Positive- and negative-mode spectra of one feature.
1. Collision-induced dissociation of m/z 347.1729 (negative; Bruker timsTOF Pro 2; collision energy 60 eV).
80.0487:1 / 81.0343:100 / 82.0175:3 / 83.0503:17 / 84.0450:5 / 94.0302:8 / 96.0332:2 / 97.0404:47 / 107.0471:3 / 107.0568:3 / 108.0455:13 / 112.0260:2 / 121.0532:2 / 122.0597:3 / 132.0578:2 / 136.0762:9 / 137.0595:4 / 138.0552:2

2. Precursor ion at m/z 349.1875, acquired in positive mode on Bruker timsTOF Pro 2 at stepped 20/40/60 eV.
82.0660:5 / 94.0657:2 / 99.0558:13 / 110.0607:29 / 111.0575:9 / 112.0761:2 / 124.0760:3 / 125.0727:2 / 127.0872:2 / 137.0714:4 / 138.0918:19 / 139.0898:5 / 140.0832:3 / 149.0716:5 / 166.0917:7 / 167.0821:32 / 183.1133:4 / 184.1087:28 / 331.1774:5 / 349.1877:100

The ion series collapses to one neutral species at 348.1802 from 347.1729 as [M-H]-, 348.1802 from 349.1875 as [M+H]+.
Give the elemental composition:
C17H24N4O4
Label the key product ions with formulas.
from the [M-H]- precursor, 136.0762 C8H10NO-; 108.0455 C6H6NO-; 97.0404 C4H5N2O-; 94.0302 C5H4NO-; 81.0343 C5H5O-
SMILES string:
CCc1noc(CC)c1CC(=O)NC1COCC1Oc1cnn(C)c1
Can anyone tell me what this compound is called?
2-(3,5-diethyl-1,2-oxazol-4-yl)-N-[(3S,4S)-4-[(1-methyl-1H-pyrazol-4-yl)oxy]oxolan-3-yl]acetamide
